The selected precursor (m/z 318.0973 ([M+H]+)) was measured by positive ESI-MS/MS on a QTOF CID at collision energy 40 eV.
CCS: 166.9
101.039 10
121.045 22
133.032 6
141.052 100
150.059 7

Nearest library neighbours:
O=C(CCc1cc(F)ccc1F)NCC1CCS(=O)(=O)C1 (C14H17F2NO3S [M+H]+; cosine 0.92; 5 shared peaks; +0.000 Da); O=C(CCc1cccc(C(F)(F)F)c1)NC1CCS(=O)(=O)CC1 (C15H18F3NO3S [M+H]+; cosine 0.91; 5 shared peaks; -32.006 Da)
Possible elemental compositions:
C14H17F2NO3S (+1.0 ppm), C11H16ClN5O4 (+3.0 ppm), C15H16N3O3P (-9.2 ppm); 54 CHNOPSFCl formulas within 10 ppm
Neutral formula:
C14H17F2NO3S
Annotate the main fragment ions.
150.059 C5H12NO2S+; 141.052 C8H7F2+; 133.032 C5H9O2S+; 121.045 C8H6F+; 101.039 C8H5+
Which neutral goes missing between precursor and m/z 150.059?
C9H6F2O
Compound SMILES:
CC(C(=O)NC1CCS(=O)(=O)CC1)c1c(F)cccc1F
